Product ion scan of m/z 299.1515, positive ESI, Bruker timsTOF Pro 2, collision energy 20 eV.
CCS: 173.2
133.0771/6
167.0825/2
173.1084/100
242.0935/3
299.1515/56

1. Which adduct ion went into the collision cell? [M+H]+
2. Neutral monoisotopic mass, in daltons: 298.1430
3. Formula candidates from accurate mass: C12H26O6S (-2.6 ppm), C16H18N4O2 (+4.2 ppm), C11H24FN2O4P (-5.2 ppm), C8H22N6O4S (+6.4 ppm); 29 CHNOPSFCl formulas within 10 ppm
4. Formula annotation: C16H18N4O2
5. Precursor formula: C16H19N4O2+
6. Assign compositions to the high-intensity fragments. 173.1084 C11H13N2+; 133.0771 C8H9N2+
7. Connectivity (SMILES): Cc1cc(C(=O)NC(C)(C)c2nc3ccccc3n2C)on1
